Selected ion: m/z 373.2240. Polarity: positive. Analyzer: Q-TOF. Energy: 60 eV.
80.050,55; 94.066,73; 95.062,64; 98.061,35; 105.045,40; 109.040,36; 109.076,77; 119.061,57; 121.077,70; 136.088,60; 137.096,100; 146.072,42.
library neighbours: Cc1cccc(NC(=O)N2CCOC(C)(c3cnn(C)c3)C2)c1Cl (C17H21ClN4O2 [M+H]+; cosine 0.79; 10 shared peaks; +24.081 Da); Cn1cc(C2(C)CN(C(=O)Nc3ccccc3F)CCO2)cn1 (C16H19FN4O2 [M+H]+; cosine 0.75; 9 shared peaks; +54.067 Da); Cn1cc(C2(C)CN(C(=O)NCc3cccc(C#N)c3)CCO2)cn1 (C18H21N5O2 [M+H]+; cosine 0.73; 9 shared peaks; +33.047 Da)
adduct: [M+H]+
formula: C20H28N4O3
smiles: Cc1cc(C)cc(OCCNC(=O)N2CCOC(C)(c3cnn(C)c3)C2)c1
name: N-[2-(3,5-dimethylphenoxy)ethyl]-2-methyl-2-(1-methyl-1H-pyrazol-4-yl)morpholine-4-carboxamide
